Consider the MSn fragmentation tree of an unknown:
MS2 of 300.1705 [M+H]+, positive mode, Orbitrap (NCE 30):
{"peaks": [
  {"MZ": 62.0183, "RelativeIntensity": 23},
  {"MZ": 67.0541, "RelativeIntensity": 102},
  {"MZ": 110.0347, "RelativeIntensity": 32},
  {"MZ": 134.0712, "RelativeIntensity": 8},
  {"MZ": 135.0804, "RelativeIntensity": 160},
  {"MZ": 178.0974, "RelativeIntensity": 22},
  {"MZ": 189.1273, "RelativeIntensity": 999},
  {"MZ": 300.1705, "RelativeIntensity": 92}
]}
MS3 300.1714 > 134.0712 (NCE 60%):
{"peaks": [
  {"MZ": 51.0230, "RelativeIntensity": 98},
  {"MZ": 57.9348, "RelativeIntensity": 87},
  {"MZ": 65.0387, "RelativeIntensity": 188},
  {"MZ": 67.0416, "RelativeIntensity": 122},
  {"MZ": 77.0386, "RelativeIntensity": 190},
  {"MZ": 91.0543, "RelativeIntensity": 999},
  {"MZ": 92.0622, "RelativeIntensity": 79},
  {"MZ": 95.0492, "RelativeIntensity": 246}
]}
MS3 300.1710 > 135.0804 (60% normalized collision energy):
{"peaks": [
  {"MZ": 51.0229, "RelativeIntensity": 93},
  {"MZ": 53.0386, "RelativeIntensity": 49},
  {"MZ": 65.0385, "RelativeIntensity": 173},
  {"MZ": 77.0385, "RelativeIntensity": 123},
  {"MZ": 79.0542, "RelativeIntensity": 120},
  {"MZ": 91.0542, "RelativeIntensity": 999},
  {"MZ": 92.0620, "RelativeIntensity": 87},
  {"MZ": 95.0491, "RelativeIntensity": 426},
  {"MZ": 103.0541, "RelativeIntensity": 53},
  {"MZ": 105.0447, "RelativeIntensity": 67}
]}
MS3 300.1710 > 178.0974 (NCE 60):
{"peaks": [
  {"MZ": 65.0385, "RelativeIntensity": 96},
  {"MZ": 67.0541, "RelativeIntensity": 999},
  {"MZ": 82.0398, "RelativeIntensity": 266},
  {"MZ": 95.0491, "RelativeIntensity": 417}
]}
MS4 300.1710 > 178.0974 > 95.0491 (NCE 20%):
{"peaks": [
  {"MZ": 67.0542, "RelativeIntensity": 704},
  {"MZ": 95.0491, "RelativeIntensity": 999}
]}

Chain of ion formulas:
C17H22N3O2+ -(C10H14O2)-> C7H8N3+
C17H22N3O2+ -(C8H11N3O)-> C9H11O+
C17H22N3O2+ -(C8H10O)-> C9H12N3O+ -(C3H5N3)-> C6H7O+
{"formula": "C17H21N3O2", "smiles": "COc1cc(C2(C(=O)Nc3cn[nH]c3)CCCC2)ccc1C"}
